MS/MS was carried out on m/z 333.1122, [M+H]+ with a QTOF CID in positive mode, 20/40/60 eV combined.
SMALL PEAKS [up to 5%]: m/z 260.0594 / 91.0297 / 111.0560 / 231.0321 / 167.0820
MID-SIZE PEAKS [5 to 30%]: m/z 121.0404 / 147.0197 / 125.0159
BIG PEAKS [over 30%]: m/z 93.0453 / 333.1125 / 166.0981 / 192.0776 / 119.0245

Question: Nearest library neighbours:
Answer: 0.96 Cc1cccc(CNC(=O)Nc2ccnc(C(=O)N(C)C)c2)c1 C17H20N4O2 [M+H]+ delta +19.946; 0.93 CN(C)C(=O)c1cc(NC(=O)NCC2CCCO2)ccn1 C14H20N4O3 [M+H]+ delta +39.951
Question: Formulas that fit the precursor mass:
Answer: C11H14F2N6O4 (+1.4 ppm), C16H17ClN4O2 (+2.8 ppm), C22H12N4 (-3.8 ppm), C13H21ClN4O2S (-7.4 ppm); 82 CHNOPSFCl formulas within 10 ppm
Question: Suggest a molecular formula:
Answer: C16H17ClN4O2
Question: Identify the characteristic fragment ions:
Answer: 125.0159 = chlorobenzyl
Question: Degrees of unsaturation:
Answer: 10
Question: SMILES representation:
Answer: CN(C)C(=O)c1cc(NC(=O)NCc2cccc(Cl)c2)ccn1
Question: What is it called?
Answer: 4-({[(3-chlorophenyl)methyl]carbamoyl}amino)-N,N-dimethylpyridine-2-carboxamide
